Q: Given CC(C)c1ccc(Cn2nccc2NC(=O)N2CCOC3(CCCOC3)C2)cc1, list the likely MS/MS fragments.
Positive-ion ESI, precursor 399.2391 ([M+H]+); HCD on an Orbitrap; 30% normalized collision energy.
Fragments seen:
s above 30% of base peak	133.1010 [C10H13+]
m 5-30%	74.0599 [C3H8NO+], 97.0646 [C6H9O+], 158.1173 [C8H16NO2+]
w below 5%	105.0697 [C8H9+], 202.1071, 242.1288 [C14H16N3O+], 399.2382 [C22H31N4O3+]
